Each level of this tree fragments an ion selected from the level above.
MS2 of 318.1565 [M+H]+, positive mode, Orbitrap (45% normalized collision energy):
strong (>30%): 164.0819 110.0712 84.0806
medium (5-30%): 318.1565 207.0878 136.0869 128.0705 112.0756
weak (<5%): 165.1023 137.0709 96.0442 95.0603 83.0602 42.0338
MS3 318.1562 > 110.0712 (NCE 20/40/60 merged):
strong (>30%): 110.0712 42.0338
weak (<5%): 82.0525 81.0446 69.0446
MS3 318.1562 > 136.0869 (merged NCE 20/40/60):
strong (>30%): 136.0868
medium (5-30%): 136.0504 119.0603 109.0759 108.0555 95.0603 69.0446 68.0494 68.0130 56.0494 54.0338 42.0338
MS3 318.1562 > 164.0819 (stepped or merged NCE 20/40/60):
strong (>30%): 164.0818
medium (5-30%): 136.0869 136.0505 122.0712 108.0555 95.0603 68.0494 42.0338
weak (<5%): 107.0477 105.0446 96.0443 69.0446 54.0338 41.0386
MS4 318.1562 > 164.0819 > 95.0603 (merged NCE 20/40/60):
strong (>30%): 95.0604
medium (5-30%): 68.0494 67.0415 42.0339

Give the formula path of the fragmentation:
C15H20N5O3+ -(C10H12N2O3)-> C5H8N3+
C15H20N5O3+ -(C8H10N2O3)-> C7H10N3+
C15H20N5O3+ -(C7H10N2O2)-> C8H10N3O+ -(C3H3NO)-> C5H7N2+
{"formula": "C15H19N5O3", "smiles": "Cn1cc(N2CCC(N3C(=O)C4CCCCN4C3=O)C2=O)cn1"}
